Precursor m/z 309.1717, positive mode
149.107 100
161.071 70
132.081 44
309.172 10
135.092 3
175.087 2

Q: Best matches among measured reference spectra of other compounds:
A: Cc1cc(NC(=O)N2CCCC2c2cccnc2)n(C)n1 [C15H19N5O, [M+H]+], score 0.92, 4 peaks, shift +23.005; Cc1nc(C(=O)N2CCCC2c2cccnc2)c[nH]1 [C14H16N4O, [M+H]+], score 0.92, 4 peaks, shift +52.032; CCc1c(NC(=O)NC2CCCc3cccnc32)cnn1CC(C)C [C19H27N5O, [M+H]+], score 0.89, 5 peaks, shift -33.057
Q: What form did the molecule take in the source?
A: [M+H]+
Q: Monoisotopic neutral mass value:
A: 308.1637
Q: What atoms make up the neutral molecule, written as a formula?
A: C18H20N4O
Q: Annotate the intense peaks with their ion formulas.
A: 161.071 C9H9N2O+; 149.107 C9H13N2+; 135.092 C8H11N2+; 132.081 C9H10N+
Q: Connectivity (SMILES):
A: O=C(Nc1ccc2c(n1)CCC2)NC(c1ccccn1)C1CC1
Q: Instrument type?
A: Orbitrap ID-X
Q: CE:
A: 15% (normalized)
